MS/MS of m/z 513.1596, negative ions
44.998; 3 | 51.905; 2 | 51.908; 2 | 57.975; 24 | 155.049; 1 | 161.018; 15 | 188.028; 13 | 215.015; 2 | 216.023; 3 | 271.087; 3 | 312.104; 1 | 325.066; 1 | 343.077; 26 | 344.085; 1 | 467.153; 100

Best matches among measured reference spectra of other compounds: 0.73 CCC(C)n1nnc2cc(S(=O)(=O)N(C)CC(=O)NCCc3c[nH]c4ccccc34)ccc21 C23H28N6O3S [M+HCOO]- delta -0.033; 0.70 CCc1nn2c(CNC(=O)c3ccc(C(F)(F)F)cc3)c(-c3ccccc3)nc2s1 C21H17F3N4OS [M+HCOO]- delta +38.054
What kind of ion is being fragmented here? [M+HCOO]-
Candidate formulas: C27H24N4O2S (-1.3 ppm), C21H27Cl2FN6O (+1.4 ppm), C16H26F2N6O6S (+2.4 ppm); 161 CHNOPSFCl formulas within 5 ppm
Which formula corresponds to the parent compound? C27H24N4O2S
SMILES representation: O=C(Nc1ccccc1-c1cn2c(CN3CCC(O)C3)csc2n1)c1ccc2ccccc2c1
Instrument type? Orbitrap ID-X, MSn scans merged into one pseudo-MS2
Energy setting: merged NCE 15/20/40/60
